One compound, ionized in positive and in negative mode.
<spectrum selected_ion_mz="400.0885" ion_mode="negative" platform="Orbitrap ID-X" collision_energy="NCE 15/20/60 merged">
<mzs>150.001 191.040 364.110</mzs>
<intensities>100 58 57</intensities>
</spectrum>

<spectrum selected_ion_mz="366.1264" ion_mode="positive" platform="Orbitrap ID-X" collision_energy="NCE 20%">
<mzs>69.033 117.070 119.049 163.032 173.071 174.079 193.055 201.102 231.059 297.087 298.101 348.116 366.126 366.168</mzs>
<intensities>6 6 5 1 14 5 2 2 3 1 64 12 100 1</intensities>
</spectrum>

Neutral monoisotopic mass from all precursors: 365.1191 from 400.0885 as [M+Cl]-, 365.1191 from 366.1264 as [M+H]+.
1. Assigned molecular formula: C20H19N3O2S
2. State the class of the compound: Anilides
3. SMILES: C(Sc1ccc(NC(=O)C2CC2)cc1)c1nnc(-c2ccccc2C)o1
4. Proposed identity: N-[4-({[5-(2-METHYLPHENYL)-1,3,4-OXADIAZOL-2-YL]METHYL}SULFANYL)PHENYL]CYCLOPROPANECARBOXAMIDE
